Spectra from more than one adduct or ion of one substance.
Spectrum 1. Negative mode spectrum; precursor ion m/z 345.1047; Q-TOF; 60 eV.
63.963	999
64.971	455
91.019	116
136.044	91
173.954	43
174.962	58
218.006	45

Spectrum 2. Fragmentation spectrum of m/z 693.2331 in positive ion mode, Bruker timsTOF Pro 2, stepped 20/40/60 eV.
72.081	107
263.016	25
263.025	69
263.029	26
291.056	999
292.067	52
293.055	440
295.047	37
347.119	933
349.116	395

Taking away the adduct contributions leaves 346.1120 from 345.1047 as [M-H]-; 346.1129 from 693.2331 as [2M+H]+.
Formula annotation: C15H23ClN2O3S. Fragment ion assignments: from the [M-H]- precursor, 174.962 C6H4ClO2S-; 173.954 C6H3ClO2S-; 136.044 C4H10NO2S-; 64.971 HO2S-; 63.963 O2S-. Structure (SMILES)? CCN(CC)S(=O)(=O)c1cc(C(=O)NC(C)(C)C)ccc1Cl.
